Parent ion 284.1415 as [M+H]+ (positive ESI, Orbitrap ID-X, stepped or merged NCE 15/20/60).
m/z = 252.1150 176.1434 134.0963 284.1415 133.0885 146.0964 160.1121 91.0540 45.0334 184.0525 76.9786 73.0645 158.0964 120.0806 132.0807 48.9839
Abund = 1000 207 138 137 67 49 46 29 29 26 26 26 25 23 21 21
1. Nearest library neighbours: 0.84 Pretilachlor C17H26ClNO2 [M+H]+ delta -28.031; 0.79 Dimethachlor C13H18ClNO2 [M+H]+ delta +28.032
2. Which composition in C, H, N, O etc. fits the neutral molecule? C15H22ClNO2
3. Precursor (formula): C15H23ClNO2+
4. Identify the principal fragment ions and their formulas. 252.1150 C14H19ClNO+; 176.1434 C12H18N+; 146.0964 C10H12N+; 134.0963 C9H12N+; 133.0885 C9H11N+
5. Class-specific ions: 91.0540 = benzyl/tropylium
6. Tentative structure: CCc1cccc(C)c1N(C(=O)CCl)C(C)COC
7. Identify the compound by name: Metolachlor
